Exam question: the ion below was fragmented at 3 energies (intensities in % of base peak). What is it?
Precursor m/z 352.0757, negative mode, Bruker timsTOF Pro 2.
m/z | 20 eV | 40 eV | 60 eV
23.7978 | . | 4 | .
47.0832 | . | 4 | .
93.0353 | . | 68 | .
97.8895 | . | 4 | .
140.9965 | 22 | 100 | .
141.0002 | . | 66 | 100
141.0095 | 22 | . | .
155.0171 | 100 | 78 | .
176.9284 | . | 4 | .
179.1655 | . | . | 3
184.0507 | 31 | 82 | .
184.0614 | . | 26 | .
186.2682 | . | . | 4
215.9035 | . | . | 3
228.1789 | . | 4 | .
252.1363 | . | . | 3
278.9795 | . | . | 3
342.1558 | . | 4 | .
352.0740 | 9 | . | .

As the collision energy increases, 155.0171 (C7H7O2S-) gives way to 141.0002 (C6H5O2S-) as the dominant ion.
Q: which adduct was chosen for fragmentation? [M-H]-
Identify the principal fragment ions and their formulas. 184.0507 C10H6N3O-, 155.0171 C7H7O2S-, 141.0002 C6H5O2S-
Formula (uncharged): C18H15N3O3S
Name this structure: N-[2-(benzenesulfonyl)ethyl]-8-oxa-3,5-diazatricyclo[7.4.0.0,2,7]trideca-1(9),2(7),3,5,10,12-hexaen-6-amine
Output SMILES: O=S(=O)(CCNc1ncnc2c1oc1ccccc12)c1ccccc1
